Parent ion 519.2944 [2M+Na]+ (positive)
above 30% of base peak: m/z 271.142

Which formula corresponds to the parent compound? C14H20N2O2. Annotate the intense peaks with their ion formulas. 271.142 C14H20N2NaO2+. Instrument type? Bruker timsTOF Pro 2. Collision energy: stepped 20/40/60 eV. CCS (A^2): 237.5.
